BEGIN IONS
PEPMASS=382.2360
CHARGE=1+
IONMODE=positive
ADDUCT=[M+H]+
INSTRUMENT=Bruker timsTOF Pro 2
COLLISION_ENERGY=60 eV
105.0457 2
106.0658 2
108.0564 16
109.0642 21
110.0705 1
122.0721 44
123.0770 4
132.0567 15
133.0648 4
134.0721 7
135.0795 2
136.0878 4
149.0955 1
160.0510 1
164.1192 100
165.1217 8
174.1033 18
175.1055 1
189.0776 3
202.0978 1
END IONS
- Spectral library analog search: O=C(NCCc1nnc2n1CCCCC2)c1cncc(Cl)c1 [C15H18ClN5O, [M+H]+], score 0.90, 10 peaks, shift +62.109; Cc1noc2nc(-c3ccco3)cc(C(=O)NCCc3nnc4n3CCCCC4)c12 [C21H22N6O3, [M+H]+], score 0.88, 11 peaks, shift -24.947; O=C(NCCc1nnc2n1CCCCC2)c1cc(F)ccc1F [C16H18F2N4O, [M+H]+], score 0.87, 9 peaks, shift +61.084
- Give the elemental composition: C20H27N7O
- Formula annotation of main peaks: 174.1033 C10H12N3+; 164.1192 C9H14N3+; 122.0721 C6H8N3+
- Tentative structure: n1c(C)cc(C(=O)NCCc2nnc3n2CCCCC3)c2cnn(C(C)C)c12
